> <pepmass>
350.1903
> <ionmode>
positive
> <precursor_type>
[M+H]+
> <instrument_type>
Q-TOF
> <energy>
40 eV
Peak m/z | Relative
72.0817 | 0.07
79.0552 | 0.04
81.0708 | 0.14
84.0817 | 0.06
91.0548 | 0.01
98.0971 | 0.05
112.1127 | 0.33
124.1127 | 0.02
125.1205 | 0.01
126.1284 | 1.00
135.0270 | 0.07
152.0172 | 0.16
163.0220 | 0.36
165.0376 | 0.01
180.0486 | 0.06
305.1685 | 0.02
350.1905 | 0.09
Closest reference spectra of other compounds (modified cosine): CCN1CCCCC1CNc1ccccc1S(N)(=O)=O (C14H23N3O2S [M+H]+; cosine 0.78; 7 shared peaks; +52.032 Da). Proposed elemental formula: C18H27N3O2S. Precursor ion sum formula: C18H28N3O2S+. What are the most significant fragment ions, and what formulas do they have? 163.0220 C9H7OS+, 152.0172 C7H6NOS+, 126.1284 C8H16N+, 112.1127 C7H14N+, 81.0708 C6H9+. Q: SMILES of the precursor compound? CCN1CCCCC1CNC(=O)c1ccccc1SC(C)C(N)=O.
